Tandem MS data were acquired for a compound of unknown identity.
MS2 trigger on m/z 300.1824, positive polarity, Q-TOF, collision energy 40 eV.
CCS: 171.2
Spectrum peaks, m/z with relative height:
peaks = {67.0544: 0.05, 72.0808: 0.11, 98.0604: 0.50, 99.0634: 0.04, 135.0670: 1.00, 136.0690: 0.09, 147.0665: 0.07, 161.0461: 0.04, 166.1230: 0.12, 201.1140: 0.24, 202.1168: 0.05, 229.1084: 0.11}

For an [M+H]+ ion, the uncharged species has mass 300.1824 - 1.0073 = 299.1751 Da.
Accurate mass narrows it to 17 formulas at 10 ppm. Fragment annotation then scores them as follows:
C16H21N5O +1.7 ppm, 93%
C14H26N3O2P -3.8 ppm, 93%
C15H26ClN3O -4.4 ppm, 93%
C15H25NO5 +6.2 ppm, 93%
Fragment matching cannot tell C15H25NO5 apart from C16H21N5O; the correct formula is C16H21N5O (+1.7 ppm, RDBE 9).
Major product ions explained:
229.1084 C12H13N4O+, loss of pyrrolidine (C4H9N)
201.1140 C11H13N4+, loss of C5H9NO
166.1230 C10H16NO+, loss of C6H6N4
147.0665 C7H7N4+, loss of C9H15NO
135.0670 C6H7N4+, loss of C10H15NO
98.0604 C5H8NO+, loss of C11H14N4
72.0808 C4H10N+, loss of C12H12N4O
Cleaved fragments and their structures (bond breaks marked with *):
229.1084 *C(=O)C1CCC(Nc2nc(C)cc(C#N)n2)C1
201.1140 *C1CCC(Nc2nc(C)cc(C#N)n2)C1
166.1230 *C1CCC(C(=O)N2CCCC2)C1
147.0665 *C(*)Nc1nc(C)cc(C#N)n1
Result: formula C16H21N5O, SMILES Cc1cc(C#N)nc(NC2CCC(C(=O)N3CCCC3)C2)n1
